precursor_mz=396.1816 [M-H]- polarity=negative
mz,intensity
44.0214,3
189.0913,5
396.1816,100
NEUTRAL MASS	397.1889
CANDIDATE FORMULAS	C23H27NO5 (-0.1 ppm), C15H29ClFN5O4 (-0.8 ppm), C10H26F3N7O6 (-2.0 ppm), C16H33ClN3O4P (-2.1 ppm), C18H30F3NO3S (-2.4 ppm); 35 CHNOPSFCl formulas within 5 ppm
FORMULA	C23H27NO5
NAME	ethyl 4-({[1-(3,4-dimethoxyphenyl)cyclopentyl]carbonyl}amino)benzoate
SMILES	CCOC(=O)c1ccc(NC(=O)C2(c3ccc(OC)c(OC)c3)CCCC2)cc1
INSTRUMENT	Orbitrap ID-X
COLLISION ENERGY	NCE 20%
